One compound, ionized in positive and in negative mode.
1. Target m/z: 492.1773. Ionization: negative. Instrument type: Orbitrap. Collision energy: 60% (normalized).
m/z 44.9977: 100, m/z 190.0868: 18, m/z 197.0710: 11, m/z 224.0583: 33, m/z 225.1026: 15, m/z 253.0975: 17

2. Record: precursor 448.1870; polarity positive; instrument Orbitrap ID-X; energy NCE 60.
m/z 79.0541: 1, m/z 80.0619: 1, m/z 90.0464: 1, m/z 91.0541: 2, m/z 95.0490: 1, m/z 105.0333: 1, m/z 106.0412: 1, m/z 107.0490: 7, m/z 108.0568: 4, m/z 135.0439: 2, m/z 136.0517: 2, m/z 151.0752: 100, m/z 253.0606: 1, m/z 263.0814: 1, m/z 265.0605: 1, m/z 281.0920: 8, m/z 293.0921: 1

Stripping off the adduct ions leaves 447.1791 from 492.1773 as [M+HCOO]-; 447.1797 from 448.1870 as [M+H]+.
1. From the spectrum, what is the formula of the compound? C25H25N3O5
2. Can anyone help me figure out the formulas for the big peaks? from the [M+H]+ precursor, 281.0920 C16H13N2O3+; 151.0752 C9H11O2+; 108.0568 C7H8O+; 107.0490 C7H7O+
3. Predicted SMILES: CCN1C(=O)c2cc(NC(=O)NCc3ccc(OC)c(OC)c3)ccc2Oc2ccccc21
